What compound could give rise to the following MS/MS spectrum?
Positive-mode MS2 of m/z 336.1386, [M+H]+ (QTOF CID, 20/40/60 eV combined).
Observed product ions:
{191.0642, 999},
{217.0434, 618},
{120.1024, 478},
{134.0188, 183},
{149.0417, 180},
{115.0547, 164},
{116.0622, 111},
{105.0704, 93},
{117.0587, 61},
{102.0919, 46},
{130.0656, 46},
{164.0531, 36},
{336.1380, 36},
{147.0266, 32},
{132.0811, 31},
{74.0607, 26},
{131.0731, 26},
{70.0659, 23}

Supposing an [M+H]+ ion, M works out to 336.1386 - 1.0073 = 335.1313 Da.
58 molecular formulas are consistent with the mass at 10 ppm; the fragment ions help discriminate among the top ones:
C16H21N3O3S +2.9 ppm, 91%
C15H23ClFNO4 +4.1 ppm, 73%
C10H22N7O2PS +5.9 ppm, 91%
Parsimony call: C16H21N3O3S (+2.9 ppm, RDBE 8) beats C10H22N7O2PS, which covers the fragments equally but needs more heteroatom kinds.
My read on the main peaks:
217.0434 C11H9N2OS+, loss of C5H13NO2
191.0642 C10H11N2S+, loss of C6H11NO3
120.1024 C5H14NO2+, loss of C11H8N2OS
102.0919 C5H12NO+, loss of C11H10N2O2S
Rough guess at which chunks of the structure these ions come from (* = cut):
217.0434 *C(=O)Nc1ncc(-c2ccccc2C)s1
191.0642 *Nc1ncc(-c2ccccc2C)s1
120.1024 *NC(CO)CCOC
102.0919 *CC(CCOC)N*
Compound: O=C(Nc1ncc(-c2ccccc2C)s1)NC(CO)CCOC; Formula: C16H21N3O3S
